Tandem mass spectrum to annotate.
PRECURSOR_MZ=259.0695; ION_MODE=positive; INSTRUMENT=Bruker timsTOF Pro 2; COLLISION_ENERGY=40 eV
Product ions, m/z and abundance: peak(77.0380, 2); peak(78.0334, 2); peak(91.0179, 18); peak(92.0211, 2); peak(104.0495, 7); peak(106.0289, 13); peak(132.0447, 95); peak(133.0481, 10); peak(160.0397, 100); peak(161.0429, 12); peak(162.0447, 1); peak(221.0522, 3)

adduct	[M+H]+
neutral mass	258.0616
precursor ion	C11H10F3N2O2+
fragments	160.0397 C9H6NO2+, 132.0447 C8H6NO+, 104.0495 C7H6N+
formula	C11H9F3N2O2
rdbe	7
groups	amide; benzene ring; trifluoromethyl
smiles	Cc1nc2c(C(=O)NCC(F)(F)F)cccc2o1
